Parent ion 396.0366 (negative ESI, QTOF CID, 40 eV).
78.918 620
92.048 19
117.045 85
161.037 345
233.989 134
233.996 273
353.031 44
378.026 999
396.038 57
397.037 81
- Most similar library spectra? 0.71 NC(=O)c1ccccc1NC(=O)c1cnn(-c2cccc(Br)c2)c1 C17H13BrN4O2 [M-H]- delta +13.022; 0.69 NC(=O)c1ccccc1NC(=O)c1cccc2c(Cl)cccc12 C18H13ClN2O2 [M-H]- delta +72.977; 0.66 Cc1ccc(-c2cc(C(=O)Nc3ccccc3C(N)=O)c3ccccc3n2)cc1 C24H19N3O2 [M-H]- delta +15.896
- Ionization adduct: [M-H]-
- Which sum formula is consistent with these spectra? C19H16BrN3O2
- Exercise: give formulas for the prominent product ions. 378.026 C19H13BrN3O-, 353.031 C18H14BrN2O-, 161.037 C8H5N2O2-, 117.045 C7H5N2-, 78.918 Br-
- Observed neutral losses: H2O (water) to 378.026, CHNO (isocyanic acid) to 353.031
- Do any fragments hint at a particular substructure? 78.918 = bromide
- Please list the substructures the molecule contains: amide, benzene ring, aryl bromide
- Give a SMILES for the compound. Cn1c(C(=O)Nc2ccccc2C(N)=O)ccc1-c1ccccc1Br
